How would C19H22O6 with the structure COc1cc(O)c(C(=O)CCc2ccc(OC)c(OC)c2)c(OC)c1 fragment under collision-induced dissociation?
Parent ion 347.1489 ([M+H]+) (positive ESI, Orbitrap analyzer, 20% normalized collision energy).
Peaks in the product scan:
above 30% of base peak: 151.0753 | 5-30%: 155.0702, 193.0860
